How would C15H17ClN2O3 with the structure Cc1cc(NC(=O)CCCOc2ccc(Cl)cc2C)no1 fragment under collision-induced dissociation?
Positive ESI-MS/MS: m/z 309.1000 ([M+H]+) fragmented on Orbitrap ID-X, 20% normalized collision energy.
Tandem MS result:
69.033 (20, C4H5O+), 99.055 (100, C4H7N2O+), 125.035 (2, C5H5N2O2+), 155.026 (8, C8H8ClO+), 167.082 (94, C8H11N2O2+), 183.057 (2, C10H12ClO+), 193.042 (15, C11H10ClO+), 211.052 (35, C11H12ClO2+), 309.097 (3)
